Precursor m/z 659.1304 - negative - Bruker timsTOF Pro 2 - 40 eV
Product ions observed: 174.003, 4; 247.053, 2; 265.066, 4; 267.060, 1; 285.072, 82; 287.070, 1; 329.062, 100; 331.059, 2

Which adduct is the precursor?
[2M-H]-
Neutral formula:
C13H15FN2O5S
What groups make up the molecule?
carboxylic acid; amide; sulfonamide; benzene ring; aryl fluoride
What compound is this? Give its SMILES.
OC(=O)c1ccc(S(=O)(=O)NC2CCC(C(N)=O)C2)c(F)c1
